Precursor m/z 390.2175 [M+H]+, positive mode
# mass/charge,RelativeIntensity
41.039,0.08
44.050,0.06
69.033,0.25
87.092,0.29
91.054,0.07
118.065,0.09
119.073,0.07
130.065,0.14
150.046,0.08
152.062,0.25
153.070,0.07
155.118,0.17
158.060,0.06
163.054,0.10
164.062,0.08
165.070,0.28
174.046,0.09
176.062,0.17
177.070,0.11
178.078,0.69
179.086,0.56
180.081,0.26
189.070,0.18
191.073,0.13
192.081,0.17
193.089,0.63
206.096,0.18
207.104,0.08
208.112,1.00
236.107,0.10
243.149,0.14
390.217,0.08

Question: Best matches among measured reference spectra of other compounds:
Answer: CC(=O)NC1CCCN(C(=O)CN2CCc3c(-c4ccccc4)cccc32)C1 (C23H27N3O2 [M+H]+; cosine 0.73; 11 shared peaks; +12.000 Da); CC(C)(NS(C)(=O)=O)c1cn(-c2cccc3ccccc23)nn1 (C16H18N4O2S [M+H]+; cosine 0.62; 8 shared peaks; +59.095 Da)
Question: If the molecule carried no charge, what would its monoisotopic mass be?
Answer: 389.2103
Question: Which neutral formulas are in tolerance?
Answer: C16H28F5N3O2 (+0.1 ppm), C24H27N3O2 (-0.3 ppm), C14H25F2N9O2 (+0.8 ppm); 30 CHNOPSFCl formulas within 5 ppm
Question: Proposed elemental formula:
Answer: C24H27N3O2
Question: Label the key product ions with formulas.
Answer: 208.112 C15H14N+, 193.089 C14H11N+, 179.086 C14H11+, 178.078 C14H10+, 87.092 C4H11N2+
Question: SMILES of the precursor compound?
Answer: C1CN(C(=O)C(c2ccccc2)N2CCc3ccccc32)CCN1C(=O)C1CC1
Question: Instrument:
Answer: Orbitrap ID-X, MSn scans merged into one pseudo-MS2
Question: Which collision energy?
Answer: merged NCE 20/30/40/60
